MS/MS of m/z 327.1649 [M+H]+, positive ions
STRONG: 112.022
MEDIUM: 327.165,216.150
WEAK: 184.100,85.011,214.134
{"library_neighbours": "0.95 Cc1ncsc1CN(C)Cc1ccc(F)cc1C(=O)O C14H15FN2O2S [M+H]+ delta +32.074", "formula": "C18H22N4S", "precursor_ion": "C18H23N4S+", "fragments": "216.150 C13H18N3+, 112.022 C5H6NS+", "smiles": "Cc1ncsc1CN(C)CC1CCN(c2ccc(C#N)cc2)C1", "instrument": "Bruker timsTOF Pro 2", "collision_energy": "20 eV", "ccs": "179.3"}
